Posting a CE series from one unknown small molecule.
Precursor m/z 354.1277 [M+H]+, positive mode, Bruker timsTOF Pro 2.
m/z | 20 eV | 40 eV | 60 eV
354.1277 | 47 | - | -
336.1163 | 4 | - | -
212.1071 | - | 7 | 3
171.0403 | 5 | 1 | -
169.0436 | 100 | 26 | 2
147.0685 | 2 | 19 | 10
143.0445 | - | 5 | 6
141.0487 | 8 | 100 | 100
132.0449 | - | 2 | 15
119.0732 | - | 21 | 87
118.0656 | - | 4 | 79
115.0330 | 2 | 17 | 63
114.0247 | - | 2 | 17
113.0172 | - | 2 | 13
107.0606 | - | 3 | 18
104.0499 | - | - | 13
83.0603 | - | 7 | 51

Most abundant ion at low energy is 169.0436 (C7H9N2OS+); at high energy it is 141.0487 (C6H9N2S+).
{"formula": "C19H19N3O2S", "smiles": "CC(Sc1nccn1C)C(=O)Nc1ccc(Oc2ccccc2)cc1"}
